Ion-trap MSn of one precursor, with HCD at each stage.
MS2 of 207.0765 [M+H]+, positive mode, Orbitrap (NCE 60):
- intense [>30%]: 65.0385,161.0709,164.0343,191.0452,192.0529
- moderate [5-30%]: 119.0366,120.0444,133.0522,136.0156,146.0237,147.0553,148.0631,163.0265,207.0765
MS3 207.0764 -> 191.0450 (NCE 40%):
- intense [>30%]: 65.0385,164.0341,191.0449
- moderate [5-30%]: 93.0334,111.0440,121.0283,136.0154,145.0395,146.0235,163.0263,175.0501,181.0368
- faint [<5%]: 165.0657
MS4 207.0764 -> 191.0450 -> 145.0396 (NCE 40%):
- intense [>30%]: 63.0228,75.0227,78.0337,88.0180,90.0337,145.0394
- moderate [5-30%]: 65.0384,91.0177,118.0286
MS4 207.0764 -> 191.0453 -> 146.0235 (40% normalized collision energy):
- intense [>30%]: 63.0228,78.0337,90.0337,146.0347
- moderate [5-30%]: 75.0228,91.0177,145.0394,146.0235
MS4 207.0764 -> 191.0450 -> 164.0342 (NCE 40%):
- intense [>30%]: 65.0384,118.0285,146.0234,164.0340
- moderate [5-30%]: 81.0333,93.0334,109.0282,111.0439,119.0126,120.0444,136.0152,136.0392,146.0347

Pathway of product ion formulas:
C10H11N2O3+ -(CH4)-> C9H7N2O3+ -(CH2O2)-> C8H5N2O+
C10H11N2O3+ -(CH4)-> C9H7N2O3+ -(CH3NO)-> C8H4NO2+
C10H11N2O3+ -(CH4)-> C9H7N2O3+ -(CHN)-> C8H6NO3+
{"formula": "C10H10N2O3", "smiles": "CN(C)c1nc2cc(C(=O)O)ccc2o1", "name": "2-(dimethylamino)-1,3-benzoxazole-5-carboxylic acid"}
